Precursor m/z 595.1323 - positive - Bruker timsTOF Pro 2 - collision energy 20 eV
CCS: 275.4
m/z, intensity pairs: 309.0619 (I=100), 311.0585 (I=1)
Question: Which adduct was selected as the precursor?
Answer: [2M+Na]+
Question: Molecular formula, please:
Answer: C12H15ClN2O4
